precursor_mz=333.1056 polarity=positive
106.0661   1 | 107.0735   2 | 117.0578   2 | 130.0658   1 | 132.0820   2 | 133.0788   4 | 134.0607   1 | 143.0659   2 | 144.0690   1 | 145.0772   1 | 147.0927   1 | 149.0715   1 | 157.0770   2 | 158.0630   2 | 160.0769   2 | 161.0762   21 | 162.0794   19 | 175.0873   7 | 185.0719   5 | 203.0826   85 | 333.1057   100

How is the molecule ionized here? [M+H]+
Suggest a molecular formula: C17H14F2N2O3
Total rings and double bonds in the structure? 11
Write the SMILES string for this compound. c1cc2c(cc1NC(=O)COc1cc(F)ccc1F)CCC(=O)N2
Instrument: Bruker timsTOF Pro 2
Collision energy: 20/40/60 eV combined
CCS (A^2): 186.8
